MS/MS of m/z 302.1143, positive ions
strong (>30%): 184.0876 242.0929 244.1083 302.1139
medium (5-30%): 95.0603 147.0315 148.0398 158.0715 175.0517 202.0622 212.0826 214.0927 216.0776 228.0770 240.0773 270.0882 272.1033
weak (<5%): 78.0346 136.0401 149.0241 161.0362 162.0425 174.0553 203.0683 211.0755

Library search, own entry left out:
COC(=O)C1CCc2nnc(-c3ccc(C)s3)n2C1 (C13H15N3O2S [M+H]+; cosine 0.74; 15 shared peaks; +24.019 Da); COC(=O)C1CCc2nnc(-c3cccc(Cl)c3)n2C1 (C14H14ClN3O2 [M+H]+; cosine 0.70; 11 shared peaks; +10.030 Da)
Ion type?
[M+H]+
Candidate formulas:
C7H17ClFN7O3 (+1.6 ppm), C15H15N3O4 (+2.5 ppm), C12H19ClF3NO2 (+4.6 ppm), C10H15F4N3O3 (+6.9 ppm), C11H21ClFNO5 (-7.3 ppm); 38 CHNOPSFCl formulas within 10 ppm
Formula:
C15H15N3O4
Which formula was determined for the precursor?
C15H16N3O4+
Please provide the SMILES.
c12cc(-c3nnc4n3CC(C(=O)OC)CC4)ccc1OCO2
Instrument:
Bruker timsTOF Pro 2
CE:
40 eV
CCS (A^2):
166.2
